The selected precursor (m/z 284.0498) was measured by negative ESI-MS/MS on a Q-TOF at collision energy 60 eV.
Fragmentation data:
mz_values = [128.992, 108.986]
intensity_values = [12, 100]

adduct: [M-H]-
formula: C13H13ClFNO3
fragments: 128.992 C6H3ClF-
smiles: C1CN(C(=O)c2ccc(Cl)cc2F)CCC1C(=O)O
